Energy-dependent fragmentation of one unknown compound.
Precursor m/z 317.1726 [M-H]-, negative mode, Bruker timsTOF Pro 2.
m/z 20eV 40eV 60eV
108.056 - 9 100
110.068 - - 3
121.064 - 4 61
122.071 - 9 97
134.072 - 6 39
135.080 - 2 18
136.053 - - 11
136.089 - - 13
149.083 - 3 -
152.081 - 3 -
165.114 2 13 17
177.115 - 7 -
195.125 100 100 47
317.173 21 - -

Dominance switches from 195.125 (C9H15N4O-) to 108.056 (C5H6N3-) across the collision energy range.
Question: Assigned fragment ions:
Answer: 195.125 C9H15N4O-; 165.114 C8H13N4-; 136.089 C7H10N3-; 136.053 C6H6N3O-; 134.072 C7H8N3-; 122.071 C6H8N3-; 108.056 C5H6N3-
Question: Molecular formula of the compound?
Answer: C15H22N6O2
Question: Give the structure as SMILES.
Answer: Cc1n[nH]c(C2CCOC2CN(C)C(=O)Cn2nccc2C)n1
